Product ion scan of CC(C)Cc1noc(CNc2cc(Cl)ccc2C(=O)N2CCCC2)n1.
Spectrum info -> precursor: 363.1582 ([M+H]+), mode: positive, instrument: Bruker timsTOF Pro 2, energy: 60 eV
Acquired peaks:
166.006 (100) [C8H5ClNO+]  138.995 (20) [C7H4ClO+]  138.011 (19) [C7H5ClN+]  130.040 (3)  125.072 (3) [C6H9N2O+]  111.000 (37) [C6H4Cl+]  102.034 (25) [C7H4N+]  99.092 (5) [C5H11N2+]  84.081 (8)  82.065 (3) [C5H8N+]  75.023 (7) [C6H3+]  72.081 (9) [C4H10N+]
